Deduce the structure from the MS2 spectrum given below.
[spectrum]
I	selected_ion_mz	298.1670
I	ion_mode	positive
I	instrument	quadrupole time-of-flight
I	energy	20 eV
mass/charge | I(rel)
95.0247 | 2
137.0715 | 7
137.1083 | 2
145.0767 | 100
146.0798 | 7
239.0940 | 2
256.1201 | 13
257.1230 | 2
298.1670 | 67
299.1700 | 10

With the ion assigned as [M+H]+, the free molecule has mass 298.1670 - 1.0073 = 297.1597.
We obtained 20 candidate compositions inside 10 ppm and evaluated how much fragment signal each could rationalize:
C13H20FN5O2 -1.3 ppm, 81%
C8H21ClFN9 +1.6 ppm, 86%
C16H19N5O +2.6 ppm, 87%
C14H24N3O2P -3.0 ppm, 87%
C13H23N5OS -8.8 ppm, 77%
Tied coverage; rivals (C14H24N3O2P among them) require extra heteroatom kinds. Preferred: C16H19N5O, +2.6 ppm, RDBE 10.
Product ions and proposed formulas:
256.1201 C13H14N5O+, loss of propene (C3H6)
145.0767 C9H9N2+, loss of C7H11N3O
137.0715 C7H9N2O+, loss of C9H11N3
Substructure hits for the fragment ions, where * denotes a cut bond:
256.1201 *n1nccc1C(=O)NC(C)c1nc2ccccc2[nH]1
145.0767 *C(C)c1nc2ccccc2[nH]1
137.0715 *C(=O)c1ccnn1C(C)C
What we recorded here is N-[(1S)-1-(1H-1,3-benzodiazol-2-yl)ethyl]-1-(propan-2-yl)-1H-pyrazole-5-carboxamide, with formula C16H19N5O and SMILES CC(NC(=O)c1ccnn1C(C)C)c1nc2ccccc2[nH]1.
